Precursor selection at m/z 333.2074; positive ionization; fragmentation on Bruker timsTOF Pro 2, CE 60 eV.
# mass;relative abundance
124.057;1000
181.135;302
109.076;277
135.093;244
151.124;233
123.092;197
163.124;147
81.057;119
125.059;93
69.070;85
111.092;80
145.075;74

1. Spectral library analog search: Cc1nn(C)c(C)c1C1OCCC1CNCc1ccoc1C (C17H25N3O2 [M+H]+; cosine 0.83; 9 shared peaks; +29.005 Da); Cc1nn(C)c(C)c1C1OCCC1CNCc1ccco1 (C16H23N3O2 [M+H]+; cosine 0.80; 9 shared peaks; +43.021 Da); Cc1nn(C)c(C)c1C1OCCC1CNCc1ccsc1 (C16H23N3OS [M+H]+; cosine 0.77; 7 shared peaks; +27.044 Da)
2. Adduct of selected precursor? [M+H]+
3. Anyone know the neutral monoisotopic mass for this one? 332.2012
4. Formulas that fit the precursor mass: C13H25F5N4 (+0.6 ppm), C18H25FN4O (-3.4 ppm), C10H26F2N6O4 (+5.3 ppm), C14H29N4O3P (+7.2 ppm), C16H30FN2O2P (-8.3 ppm); 25 CHNOPSFCl formulas within 10 ppm
5. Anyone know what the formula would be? C18H25FN4O
6. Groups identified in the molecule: secondary amine; pyridine; pyrazole; aryl fluoride
7. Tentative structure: Cc1nn(C)c(C)c1C1OCCC1CNC(C)c1ccc(F)cn1
